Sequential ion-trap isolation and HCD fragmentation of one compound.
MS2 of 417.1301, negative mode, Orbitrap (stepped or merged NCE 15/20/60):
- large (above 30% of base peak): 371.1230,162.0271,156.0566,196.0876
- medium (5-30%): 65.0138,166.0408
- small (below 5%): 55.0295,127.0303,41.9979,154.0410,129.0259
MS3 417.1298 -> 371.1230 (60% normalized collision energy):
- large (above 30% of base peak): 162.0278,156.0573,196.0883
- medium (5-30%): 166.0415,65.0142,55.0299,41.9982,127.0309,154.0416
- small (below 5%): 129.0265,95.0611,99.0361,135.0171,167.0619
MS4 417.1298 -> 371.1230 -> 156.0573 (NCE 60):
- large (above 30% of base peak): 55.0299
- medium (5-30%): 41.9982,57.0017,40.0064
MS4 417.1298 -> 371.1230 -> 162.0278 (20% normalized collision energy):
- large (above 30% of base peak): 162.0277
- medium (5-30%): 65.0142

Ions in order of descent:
C16H17F4N6O3- -(CH2O2)-> C15H15F4N6O- -(C6H9F4N3O)-> C9H6N3-
C16H17F4N6O3- -(CH2O2)-> C15H15F4N6O- -(C10H12FN3O)-> C5H3F3N3-
1. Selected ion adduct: [M+HCOO]-
2. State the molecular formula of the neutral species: C15H16F4N6O
3. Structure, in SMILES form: c1(=O)[nH]c(N(C)CC2CN(c3cc(C(F)(F)F)ncn3)C2)nc(C)c1F
